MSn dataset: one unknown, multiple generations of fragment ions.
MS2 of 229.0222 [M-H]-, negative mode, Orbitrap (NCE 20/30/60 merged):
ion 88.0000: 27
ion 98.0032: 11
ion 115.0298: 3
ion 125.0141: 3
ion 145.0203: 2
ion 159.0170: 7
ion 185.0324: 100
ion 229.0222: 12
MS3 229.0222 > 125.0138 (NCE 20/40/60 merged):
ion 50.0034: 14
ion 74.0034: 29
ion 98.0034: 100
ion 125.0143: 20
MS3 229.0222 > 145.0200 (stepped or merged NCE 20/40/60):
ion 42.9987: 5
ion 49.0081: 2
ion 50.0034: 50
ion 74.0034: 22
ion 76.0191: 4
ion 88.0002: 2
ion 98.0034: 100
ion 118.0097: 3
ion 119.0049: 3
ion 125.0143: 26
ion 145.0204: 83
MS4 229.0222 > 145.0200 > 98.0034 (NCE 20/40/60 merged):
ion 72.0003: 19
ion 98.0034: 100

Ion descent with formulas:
C9H4F3N2O2- -(CH3F3O2)-> C8HN2-
C9H4F3N2O2- -(CH2F2O2)-> C8H2FN2- -(CH2FN)-> C7N-
Q: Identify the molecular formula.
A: C9H5F3N2O2
Q: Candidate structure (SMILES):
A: O=C(O)c1ccn2cc(C(F)(F)F)nc2c1
